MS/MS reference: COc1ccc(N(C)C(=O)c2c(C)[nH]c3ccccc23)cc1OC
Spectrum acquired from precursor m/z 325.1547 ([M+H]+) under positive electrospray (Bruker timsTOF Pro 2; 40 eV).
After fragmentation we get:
122.0606 [0.049][C7H8NO+] 130.0655 [0.094][C9H8N+] 136.0758 [0.037][C8H10NO+] 137.0842 [0.235][C8H11NO+] 138.0681 [0.042][C8H10O2+] 150.0556 [0.025][C8H8NO2+] 151.0629 [0.058][C8H9NO2+] 158.0608 [1.000][C10H8NO+] 166.0871 [0.366][C9H12NO2+] 168.1024 [0.073][C9H14NO2+]
CCS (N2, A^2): 180.2
